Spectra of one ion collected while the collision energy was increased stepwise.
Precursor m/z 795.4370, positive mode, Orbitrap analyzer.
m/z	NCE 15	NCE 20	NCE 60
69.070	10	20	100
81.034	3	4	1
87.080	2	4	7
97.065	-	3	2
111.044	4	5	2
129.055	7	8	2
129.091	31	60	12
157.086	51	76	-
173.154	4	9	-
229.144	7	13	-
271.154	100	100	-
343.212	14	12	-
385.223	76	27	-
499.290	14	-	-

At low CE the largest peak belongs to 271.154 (C14H23O5+); by high CE, 69.070 (C5H9+) is largest.
1. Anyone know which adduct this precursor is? [M+H]+
2. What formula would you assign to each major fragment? 499.290 C26H43O9+; 385.223 C20H33O7+; 343.212 C18H31O6+; 271.154 C14H23O5+; 229.144 C12H21O4+; 157.086 C8H13O3+; 129.091 C7H13O2+; 69.070 C5H9+
3. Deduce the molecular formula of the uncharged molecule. C38H66O17
4. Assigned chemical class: Hexacarboxylic acids and derivatives
5. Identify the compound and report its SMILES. CCC(C)C(OC(C)=O)C(=O)OC(C(=O)OC(C(=O)OC(C(=O)OC(C(=O)OCC(O)C(O)C(O)C(O)CO)C(C)CC)C(C)CC)C(C)CC)C(C)CC
